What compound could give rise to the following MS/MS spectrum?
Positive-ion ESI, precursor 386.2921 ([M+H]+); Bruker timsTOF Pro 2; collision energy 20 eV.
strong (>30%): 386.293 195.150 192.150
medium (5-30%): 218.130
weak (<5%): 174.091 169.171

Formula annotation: C22H35N5O
Propose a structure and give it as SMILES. Cc1ccc(N2CCC(NC(=O)NC3CCN(C4CCCC4)CC3)CC2)nc1
